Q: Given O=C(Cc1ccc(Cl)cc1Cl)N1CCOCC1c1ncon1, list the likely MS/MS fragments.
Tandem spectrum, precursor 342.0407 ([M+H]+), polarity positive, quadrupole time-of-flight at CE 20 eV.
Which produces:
- 342.0407 (9) = C14H14Cl2N3O3+
- 272.0244 (8) = C12H12Cl2NO2+
- 158.9765 (22) = C7H5Cl2+
- 156.0773 (100) = C6H10N3O2+
- 86.0603 (54) = C4H8NO+
